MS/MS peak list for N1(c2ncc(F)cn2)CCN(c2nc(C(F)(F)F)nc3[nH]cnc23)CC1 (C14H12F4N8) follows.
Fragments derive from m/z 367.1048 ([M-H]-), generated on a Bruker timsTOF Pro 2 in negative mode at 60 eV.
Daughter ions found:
228.0502;100 112.0319;73 117.0207;71 212.0192;48 201.0341;32 202.0354;29 226.0344;28 254.0666;19 92.0257;18 85.0214;17
186.0163;16 200.0315;15 213.0397;13 132.0317;13 187.0233;12 65.0151;9 90.0103;7 214.0342;5 160.0146;4 131.0360;3
Collision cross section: 179.9
